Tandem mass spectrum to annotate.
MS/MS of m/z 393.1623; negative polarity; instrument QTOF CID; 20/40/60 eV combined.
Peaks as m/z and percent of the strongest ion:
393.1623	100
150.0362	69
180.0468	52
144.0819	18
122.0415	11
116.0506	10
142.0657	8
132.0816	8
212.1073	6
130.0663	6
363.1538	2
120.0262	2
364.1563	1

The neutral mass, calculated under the [M-H]- assumption, is 393.1623 + 1.0073 = 394.1696 Da.
Taking C23H23FN2O3 from the 112 candidates at 10 ppm (+0.8 ppm error, RDBE 13).
The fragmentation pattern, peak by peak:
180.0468 C9H7FNO2-, loss of C14H15NO
150.0362 C8H5FNO-, loss of C15H17NO2
144.0819 C10H10N-, loss of C13H12FNO3
142.0657 C10H8N-, loss of C13H14FNO3
132.0816 C9H10N-, loss of C14H12FNO3
122.0415 C7H5FN-, loss of C16H17NO3
116.0506 C8H6N-, loss of C15H16FNO3
Interpreted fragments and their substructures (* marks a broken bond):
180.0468 *C(=O)NCc1ccc(F)c(CO)c1
150.0362 *C(=O)NCc1ccc(F)c(*)c1
144.0819 *CN1c2ccccc2CC1C
132.0816 *N1c2ccccc2CC1C
Correct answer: CC1Cc2ccccc2N1Cc1ccoc1C(=O)NCc1ccc(F)c(CO)c1 with formula C23H23FN2O3
